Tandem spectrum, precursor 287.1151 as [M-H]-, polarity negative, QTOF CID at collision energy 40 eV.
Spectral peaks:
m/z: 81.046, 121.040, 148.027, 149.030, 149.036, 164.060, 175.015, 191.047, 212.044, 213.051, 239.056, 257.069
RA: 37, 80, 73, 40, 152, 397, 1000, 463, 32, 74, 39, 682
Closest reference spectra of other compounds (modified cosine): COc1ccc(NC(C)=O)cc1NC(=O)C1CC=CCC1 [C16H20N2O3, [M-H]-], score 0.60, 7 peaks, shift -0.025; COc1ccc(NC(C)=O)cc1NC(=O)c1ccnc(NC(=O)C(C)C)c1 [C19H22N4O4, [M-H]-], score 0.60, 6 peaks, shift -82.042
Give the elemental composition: C14H16N4O3
The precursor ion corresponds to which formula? C14H15N4O3-
Neutral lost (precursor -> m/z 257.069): C2H6
Structure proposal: COc1ccc(NC(C)=O)cc1NC(=O)c1cnn(C)c1
